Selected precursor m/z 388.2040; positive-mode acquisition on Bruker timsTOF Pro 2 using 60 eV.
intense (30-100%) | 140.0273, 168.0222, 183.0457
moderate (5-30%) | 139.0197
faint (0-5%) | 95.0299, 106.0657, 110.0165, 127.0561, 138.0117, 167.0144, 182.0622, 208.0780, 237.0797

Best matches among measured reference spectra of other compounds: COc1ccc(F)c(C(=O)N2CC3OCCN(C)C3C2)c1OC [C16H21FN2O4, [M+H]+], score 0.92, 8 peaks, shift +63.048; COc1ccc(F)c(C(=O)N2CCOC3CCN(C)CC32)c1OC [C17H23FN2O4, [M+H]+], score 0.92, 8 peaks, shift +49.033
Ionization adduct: [M+H]+
Formula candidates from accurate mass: C21H26FN3O3 (+2.3 ppm), C19H23F2N7 (-4.1 ppm), C16H27ClFN7O (+4.5 ppm), C14H31F2N5OS2 (+7.5 ppm), C11H30FN9OS2 (-8.1 ppm); 74 CHNOPSFCl formulas within 10 ppm
Molecular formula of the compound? C21H26FN3O3
Peak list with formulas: 183.0457 C9H8FO3+; 167.0144 C8H4FO3+; 139.0197 C7H4FO2+
Resolved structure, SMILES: COc1ccc(F)c(C(=O)NC2CCN(CCc3ccncc3)CC2)c1OC
